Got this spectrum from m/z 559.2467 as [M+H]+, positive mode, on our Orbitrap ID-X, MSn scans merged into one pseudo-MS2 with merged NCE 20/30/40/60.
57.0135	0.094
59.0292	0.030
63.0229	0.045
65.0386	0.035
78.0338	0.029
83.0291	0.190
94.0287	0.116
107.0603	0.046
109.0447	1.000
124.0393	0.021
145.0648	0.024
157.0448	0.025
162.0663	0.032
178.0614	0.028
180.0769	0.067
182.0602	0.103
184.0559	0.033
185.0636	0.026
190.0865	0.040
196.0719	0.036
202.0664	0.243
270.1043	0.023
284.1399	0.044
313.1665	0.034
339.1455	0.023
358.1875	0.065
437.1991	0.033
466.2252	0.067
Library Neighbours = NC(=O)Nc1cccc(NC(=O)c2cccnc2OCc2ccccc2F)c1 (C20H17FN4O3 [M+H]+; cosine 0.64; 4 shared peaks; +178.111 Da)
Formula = C30H31FN6O4
Smiles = COc1c(C)cc(NC(=O)c2nn(Cc3ccc(F)cc3)c3c2CN(C(=O)c2ccc[nH]2)CC3(C)C(N)=O)cc1C
